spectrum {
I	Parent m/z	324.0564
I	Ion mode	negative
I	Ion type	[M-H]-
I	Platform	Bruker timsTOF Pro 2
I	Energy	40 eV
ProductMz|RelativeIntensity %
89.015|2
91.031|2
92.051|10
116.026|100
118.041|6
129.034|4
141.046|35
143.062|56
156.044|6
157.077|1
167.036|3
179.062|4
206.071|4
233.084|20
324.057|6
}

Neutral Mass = 325.0633
Precursor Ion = C15H10N5O2S-
Fragments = 143.062 C9H7N2-, 141.046 C9H5N2-, 118.041 C6H4N3-, 116.026 C6H2N3-
Formula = C15H11N5O2S
Rdbe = 13
Groups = aniline nitrogen; nitrile; sulfonamide; benzene ring; pyridine; pyrazole
Smiles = O=S(=O)(Nc1cc(C#N)ccn1)c1cnn(-c2ccccc2)c1
